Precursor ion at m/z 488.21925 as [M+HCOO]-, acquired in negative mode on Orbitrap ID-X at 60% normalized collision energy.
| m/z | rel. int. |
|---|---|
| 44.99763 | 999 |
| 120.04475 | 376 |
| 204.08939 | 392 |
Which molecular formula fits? C27H29N3O3. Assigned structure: CCOc1ccc(N2CC(CNC(=O)NC(c3ccccc3)c3ccccc3)CC2=O)cc1.
